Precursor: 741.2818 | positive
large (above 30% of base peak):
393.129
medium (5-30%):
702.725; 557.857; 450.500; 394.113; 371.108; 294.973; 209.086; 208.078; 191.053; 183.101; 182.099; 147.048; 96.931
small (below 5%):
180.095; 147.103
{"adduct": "[2M+H]+", "formula": "C17H23FN2O4S", "rdbe": "7", "smiles": "c1(F)cccc(OC2CCN(C(=O)NCC3(CS(C)(=O)=O)CC3)C2)c1", "instrument": "Bruker timsTOF Pro 2", "collision_energy": "60 eV", "ccs": "249.7"}
